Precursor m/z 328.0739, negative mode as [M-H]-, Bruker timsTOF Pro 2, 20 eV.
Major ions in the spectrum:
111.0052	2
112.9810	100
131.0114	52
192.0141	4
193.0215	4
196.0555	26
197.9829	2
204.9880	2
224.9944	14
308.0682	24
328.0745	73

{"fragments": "308.0682 C14H12F2N3OS-; 196.0555 C8H10N3OS-; 131.0114 C6H2F3-", "neutral_losses": "FH (hydrogen fluoride) to 308.0682", "formula": "C14H14F3N3OS", "groups": "amide, benzene ring, aryl fluoride", "smiles": "CC(C)(C)c1nnc(CNC(=O)c2ccc(F)c(F)c2F)s1"}
